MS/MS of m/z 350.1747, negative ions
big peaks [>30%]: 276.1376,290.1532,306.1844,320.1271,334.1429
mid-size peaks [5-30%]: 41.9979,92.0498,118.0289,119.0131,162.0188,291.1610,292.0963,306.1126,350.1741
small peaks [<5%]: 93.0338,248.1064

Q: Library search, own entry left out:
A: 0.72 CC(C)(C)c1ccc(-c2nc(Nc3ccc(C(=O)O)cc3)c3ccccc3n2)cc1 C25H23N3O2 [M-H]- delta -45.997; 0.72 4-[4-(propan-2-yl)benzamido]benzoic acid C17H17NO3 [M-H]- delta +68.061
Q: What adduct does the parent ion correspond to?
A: [M-H]-
Q: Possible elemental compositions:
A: C15H30NO6P (+2.6 ppm), C12H23F2N7O3 (-3.0 ppm), C22H25NO3 (-4.2 ppm); 22 CHNOPSFCl formulas within 5 ppm
Q: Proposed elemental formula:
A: C22H25NO3
Q: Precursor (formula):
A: C22H24NO3-
Q: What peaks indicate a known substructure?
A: 41.9979 = cyanate
Q: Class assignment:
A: Anilides
Q: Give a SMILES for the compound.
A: c1cc(C(=O)O)ccc1NC(=O)c1ccc2c(c1)C(C)(C)CCC2(C)C
Q: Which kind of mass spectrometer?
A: Orbitrap ID-X
Q: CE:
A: 60% (normalized)
